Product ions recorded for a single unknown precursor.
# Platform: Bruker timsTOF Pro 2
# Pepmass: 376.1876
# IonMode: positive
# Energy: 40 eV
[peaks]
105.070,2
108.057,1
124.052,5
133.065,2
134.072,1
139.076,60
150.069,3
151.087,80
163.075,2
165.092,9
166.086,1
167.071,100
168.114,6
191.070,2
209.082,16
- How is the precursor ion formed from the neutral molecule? [M+H]+
- Determine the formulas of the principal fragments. 209.082 C11H13O4+; 167.071 C9H11O3+; 165.092 C10H13O2+; 151.087 C8H11N2O+; 139.076 C8H11O2+
- Calculated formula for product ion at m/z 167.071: C9H11O3+
- Neutral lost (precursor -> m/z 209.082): C8H13N3O
- Molecular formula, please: C19H25N3O5
- Rings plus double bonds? 9
- Please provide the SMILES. COc1ccc(C(CC(=O)O)NC(=O)c2cc(C(C)(C)C)n[nH]2)cc1OC
- Compound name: 3-[(3-tert-butyl-1H-pyrazol-5-yl)formamido]-3-(3,4-dimethoxyphenyl)propanoic acid
